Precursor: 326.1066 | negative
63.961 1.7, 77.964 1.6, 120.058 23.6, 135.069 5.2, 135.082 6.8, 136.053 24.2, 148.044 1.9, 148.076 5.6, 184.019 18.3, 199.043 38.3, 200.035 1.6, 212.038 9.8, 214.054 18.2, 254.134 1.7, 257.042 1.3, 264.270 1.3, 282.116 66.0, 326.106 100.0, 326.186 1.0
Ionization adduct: [M-H]-. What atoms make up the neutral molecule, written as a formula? C15H21NO5S. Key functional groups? carboxylic acid, methoxy, sulfonamide, benzene ring, piperidine. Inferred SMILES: O=S(=O)(c1cc(C)c(OC)cc1C)N1CCC(C(=O)O)CC1. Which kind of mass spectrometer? Bruker timsTOF Pro 2. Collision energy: 20/40/60 eV combined. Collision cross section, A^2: 182.3.
